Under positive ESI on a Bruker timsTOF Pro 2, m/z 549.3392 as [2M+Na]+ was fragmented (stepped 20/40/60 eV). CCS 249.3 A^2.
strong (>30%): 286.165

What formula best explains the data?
C13H21N5O
Interpreted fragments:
286.165 C13H21N5NaO+
